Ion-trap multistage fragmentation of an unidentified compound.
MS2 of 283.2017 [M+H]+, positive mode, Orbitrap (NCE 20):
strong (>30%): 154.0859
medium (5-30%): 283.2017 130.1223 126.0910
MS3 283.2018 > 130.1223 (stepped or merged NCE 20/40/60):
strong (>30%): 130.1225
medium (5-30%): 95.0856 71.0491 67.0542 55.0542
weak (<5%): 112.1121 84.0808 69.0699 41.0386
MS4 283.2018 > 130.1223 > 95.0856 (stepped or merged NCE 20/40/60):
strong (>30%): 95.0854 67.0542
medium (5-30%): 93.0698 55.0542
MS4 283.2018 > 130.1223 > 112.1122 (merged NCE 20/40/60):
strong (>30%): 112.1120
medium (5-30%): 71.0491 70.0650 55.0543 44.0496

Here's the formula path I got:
C15H27N2O3+ -(C8H11NO2)-> C7H16NO+ -(H5NO)-> C7H11+
C15H27N2O3+ -(C8H11NO2)-> C7H16NO+ -(H2O)-> C7H14N+
Which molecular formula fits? C15H26N2O3. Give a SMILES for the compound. O=C1CCCCCN1CC(=O)N1CCCCC1CCO.
